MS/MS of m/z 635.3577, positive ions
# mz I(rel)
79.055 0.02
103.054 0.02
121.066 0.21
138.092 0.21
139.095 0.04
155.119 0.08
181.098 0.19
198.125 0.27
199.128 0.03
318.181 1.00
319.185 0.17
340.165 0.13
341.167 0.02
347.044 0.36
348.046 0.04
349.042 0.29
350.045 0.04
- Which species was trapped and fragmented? [2M+H]+
- Based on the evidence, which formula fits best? C17H23N3O3
- Assigned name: 3-[2-(3,5-dimethyl-1,2-oxazol-4-yl)propyl]-1-[(1S)-2-hydroxy-1-phenylethyl]urea
- Structure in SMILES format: Cc1noc(C)c1C(C)CNC(=O)NC(CO)c1ccccc1
- MS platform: Bruker timsTOF Pro 2
- CE: stepped 20/40/60 eV
- CCS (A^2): 240.5
